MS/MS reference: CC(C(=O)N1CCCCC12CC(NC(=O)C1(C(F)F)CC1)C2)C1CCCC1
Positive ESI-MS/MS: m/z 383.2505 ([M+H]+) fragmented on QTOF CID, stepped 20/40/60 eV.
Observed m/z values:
strong (>30%): 124.1126 259.1624
medium (5-30%): 97.1015 241.1517 383.2508
weak (<5%): 82.0653 107.0859 119.0309
